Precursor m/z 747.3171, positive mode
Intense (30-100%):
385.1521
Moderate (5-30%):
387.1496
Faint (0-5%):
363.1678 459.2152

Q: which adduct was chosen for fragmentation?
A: [2M+Na]+
Q: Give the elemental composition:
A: C17H23ClN6O
Q: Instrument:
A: Bruker timsTOF Pro 2
Q: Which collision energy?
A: 20 eV
Q: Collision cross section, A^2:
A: 271.6
